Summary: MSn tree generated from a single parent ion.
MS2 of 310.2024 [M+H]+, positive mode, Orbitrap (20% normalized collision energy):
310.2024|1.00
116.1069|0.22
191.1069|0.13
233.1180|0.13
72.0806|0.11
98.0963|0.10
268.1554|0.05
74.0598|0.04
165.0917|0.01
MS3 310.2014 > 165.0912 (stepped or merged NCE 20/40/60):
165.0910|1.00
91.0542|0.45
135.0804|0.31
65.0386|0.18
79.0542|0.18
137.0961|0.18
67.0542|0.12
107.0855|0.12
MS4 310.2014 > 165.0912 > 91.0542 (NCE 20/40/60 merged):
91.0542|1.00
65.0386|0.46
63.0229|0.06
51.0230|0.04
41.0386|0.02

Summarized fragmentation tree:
C17H28NO4+ -(C7H15NO2)-> C10H13O2+
1. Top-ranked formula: C17H27NO4
2. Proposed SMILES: CC(=O)Oc1c(C)cc(OCC(O)CNC(C)C)c(C)c1C
3. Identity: Metipranolol
